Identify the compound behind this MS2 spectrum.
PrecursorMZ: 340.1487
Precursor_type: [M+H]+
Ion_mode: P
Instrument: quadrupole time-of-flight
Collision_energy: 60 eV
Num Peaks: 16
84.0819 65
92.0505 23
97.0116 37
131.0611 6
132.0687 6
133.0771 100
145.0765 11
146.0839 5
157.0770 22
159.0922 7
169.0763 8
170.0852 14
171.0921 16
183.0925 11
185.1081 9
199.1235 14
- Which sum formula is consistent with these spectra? C19H21N3OS
- Putative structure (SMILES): Cn1c(C2CCCCN2C(=O)Cc2cccs2)nc2ccccc21
- State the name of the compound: 1-[2-(1-methyl-1H-1,3-benzodiazol-2-yl)piperidin-1-yl]-2-(thiophen-2-yl)ethan-1-one
